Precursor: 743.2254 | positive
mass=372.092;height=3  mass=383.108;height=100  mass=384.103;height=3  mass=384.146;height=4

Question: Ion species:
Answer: [2M+Na]+
Question: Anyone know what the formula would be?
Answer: C15H24N2O4S2
Question: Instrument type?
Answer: Bruker timsTOF Pro 2
Question: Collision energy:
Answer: stepped 20/40/60 eV
Question: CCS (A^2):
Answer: 273.3
